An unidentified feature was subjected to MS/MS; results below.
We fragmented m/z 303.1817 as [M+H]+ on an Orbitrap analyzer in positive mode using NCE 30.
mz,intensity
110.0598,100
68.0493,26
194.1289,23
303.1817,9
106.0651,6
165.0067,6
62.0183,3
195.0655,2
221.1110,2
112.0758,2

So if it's [M+H]+, the molecule itself is 303.1817 - 1.0073 = 302.1744 Da.
At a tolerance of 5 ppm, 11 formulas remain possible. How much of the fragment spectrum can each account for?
C16H22N4O2 +0.5 ppm, 92%
C13H23FN4O3 -3.3 ppm, 92%
C14H27N2O3P -5.0 ppm, 79%
Equal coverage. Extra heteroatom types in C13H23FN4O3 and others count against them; C16H22N4O2 stands (+0.5 ppm, RDBE 8).
With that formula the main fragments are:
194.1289 C10H16N3O+, loss of C6H7NO
110.0598 C6H8NO+, loss of C10H15N3O
68.0493 C4H6N+, loss of C12H17N3O2
Parts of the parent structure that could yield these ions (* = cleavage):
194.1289 *N1CCCC(c2nc(C3CC3)no2)C1
110.0598 *Cc1c(C)noc1C
Note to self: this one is Cc1noc(C)c1CN1CCCC(c2nc(C3CC3)no2)C1, C16H22N4O2.
